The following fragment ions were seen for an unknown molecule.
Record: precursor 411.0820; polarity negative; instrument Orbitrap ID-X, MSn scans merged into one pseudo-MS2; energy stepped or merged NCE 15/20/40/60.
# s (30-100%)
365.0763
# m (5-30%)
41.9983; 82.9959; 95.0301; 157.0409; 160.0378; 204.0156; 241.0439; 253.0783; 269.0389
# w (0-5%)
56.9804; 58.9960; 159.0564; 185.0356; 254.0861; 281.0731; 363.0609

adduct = [M+HCOO]-
formula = C20H15FN2O2S
groups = amide; benzene ring; thiophene; aryl fluoride
smiles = N1(C(=O)c2cccs2)CCc2ccc(NC(=O)c3ccc(F)cc3)cc21
